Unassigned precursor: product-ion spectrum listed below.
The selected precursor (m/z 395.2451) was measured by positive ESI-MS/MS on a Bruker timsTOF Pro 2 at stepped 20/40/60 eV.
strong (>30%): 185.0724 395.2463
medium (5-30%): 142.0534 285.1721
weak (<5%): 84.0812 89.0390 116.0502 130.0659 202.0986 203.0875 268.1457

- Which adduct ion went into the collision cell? [M+H]+
- Anyone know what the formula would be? C23H30N4O2
- Connectivity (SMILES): Cc1cc(C(=O)N2CCC(NC(=O)CC3CCCC3)CC2)nn1-c1ccccc1
